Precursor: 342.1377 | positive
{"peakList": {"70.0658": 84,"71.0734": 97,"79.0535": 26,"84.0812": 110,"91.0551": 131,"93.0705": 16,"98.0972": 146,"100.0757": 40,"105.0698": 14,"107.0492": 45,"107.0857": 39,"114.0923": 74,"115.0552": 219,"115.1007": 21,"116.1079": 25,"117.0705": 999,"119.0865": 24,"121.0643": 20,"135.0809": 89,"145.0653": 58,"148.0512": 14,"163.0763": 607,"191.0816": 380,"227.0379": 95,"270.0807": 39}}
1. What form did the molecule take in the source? [M+H]+
2. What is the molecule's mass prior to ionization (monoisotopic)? 341.1297
3. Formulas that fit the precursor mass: C16H23NO5S (+2.1 ppm), C11H21ClF5N3O (+3.2 ppm), C9H17F6N5O2 (+5.2 ppm), C17H24FNOS2 (+6.1 ppm), C12H25FN3O3PS (-10.0 ppm); 53 CHNOPSFCl formulas within 10 ppm
4. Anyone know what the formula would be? C16H23NO5S
5. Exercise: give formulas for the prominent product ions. 163.0763 C10H11O2+; 117.0705 C9H9+; 115.0552 C9H7+
6. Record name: 2-{4-[(2,3-dimethylmorpholin-4-yl)sulfonyl]phenyl}-2-methylpropanoic acid
7. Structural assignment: O1CCN(S(=O)(=O)c2ccc(C(C)(C)C(=O)O)cc2)C(C)C1C
8. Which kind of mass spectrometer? Bruker timsTOF Pro 2
9. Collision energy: 40 eV
10. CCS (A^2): 177.4
